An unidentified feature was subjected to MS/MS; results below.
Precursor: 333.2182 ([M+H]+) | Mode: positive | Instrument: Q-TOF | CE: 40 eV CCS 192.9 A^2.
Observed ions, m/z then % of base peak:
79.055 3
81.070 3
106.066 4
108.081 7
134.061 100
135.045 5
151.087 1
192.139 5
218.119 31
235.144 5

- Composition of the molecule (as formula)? C19H28N2O3
- Does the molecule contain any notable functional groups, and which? amide, alcohol, benzene ring
- Report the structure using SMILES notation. Cc1cc(C(=O)NCCC2(O)CCC2)ccc1NC(=O)CC(C)C
